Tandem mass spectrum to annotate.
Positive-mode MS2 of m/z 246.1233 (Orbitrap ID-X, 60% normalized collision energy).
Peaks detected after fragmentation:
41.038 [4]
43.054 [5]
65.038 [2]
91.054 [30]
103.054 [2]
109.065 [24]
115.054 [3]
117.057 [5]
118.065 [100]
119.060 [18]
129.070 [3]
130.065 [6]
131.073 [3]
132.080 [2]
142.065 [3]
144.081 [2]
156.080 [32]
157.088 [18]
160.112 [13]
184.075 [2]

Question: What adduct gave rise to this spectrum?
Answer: [M+H]+
Question: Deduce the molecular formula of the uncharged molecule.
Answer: C13H15N3O2
Question: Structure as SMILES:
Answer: Cc1ccc(-n2nnc(C(=O)O)c2C(C)C)cc1
Question: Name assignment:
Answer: 1-(4-methylphenyl)-5-(propan-2-yl)-1H-1,2,3-triazole-4-carboxylic acid
